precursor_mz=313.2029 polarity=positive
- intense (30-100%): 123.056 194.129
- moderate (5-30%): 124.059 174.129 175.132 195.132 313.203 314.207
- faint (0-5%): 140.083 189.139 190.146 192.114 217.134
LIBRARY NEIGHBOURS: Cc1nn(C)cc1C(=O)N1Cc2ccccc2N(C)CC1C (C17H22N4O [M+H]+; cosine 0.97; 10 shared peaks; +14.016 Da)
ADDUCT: [M+H]+
CANDIDATE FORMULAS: C18H24N4O (+2.0 ppm), C8H25FN10S (-3.9 ppm), C11H21FN10 (+6.9 ppm), C15H30F2O2S (+6.9 ppm); 20 CHNOPSFCl formulas within 10 ppm
FORMULA: C18H24N4O
SMILES: CCC1CN(C)c2ccccc2CN1C(=O)c1cn(C)nc1C
NAME: 4-(1,3-dimethyl-1H-pyrazole-4-carbonyl)-3-ethyl-1-methyl-2,3,4,5-tetrahydro-1H-1,4-benzodiazepine
INSTRUMENT: Bruker timsTOF Pro 2
COLLISION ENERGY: 20 eV
CCS: 172.4
